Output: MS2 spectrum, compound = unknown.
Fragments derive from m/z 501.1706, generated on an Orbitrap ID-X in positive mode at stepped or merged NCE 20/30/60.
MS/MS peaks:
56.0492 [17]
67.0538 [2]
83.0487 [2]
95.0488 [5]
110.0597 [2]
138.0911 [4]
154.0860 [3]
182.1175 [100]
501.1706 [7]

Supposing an [M+H]+ ion, M works out to 501.1706 - 1.0073 = 500.1633 Da.
Formula: C25H26ClFN4O4, +1.3 ppm, RDBE 14 (one of 213 candidates at 5 ppm).
Fragment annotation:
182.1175 C10H16NO2+, loss of C15H11ClFN3O2
138.0911 C8H12NO+, loss of C17H15ClFN3O3
95.0488 C6H7O+, loss of C19H20ClFN4O3
56.0492 C3H6N+, loss of C22H21ClFN3O4
Record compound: Simotinib [C25H26ClFN4O4] COc1cc2ncnc(Nc3ccc(F)c(Cl)c3)c2cc1OCCN1CC2(CC2)C2(C1)OCCO2
Likely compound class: Organoheterocyclic compounds > Diazanaphthalenes > Benzodiazines
